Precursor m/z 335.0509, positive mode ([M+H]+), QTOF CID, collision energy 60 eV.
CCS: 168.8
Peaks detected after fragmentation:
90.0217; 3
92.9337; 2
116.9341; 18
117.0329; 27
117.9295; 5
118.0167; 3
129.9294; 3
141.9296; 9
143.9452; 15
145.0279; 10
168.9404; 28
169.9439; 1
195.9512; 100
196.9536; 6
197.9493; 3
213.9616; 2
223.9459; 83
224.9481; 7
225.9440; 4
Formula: C14H15BrN4O
Smiles: O=C(NCC1CC=CCC1)c1cnn2cc(Br)cnc12
